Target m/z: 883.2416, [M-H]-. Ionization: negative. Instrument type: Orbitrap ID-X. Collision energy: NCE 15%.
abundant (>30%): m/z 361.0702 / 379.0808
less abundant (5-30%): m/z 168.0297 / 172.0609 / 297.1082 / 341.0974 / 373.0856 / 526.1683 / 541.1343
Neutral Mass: 884.2487
Precursor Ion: C41H43N2O20-
Fragments: 379.0808 C21H15O7-; 361.0702 C21H13O6-
Formula: C41H44N2O20
Rdbe: 21
Groups: ketone; phenol; alcohol; methoxy; nitro; carbamate; glycoside
Name: Daun02
Smiles: COc1cccc2c1C(=O)c1c(O)c3c(c(O)c1C2=O)CC(O)(C(C)=O)CC3OC1CC(NC(=O)OCc2ccc(OC3OC(CO)C(O)C(O)C3O)c([N+](=O)[O-])c2)C(O)C(C)O1
